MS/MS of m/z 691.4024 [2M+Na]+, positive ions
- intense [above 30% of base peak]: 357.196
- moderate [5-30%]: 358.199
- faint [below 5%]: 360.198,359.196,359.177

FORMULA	C19H27FN2O2
INSTRUMENT	Bruker timsTOF Pro 2
COLLISION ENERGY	40 eV
CCS	259.5
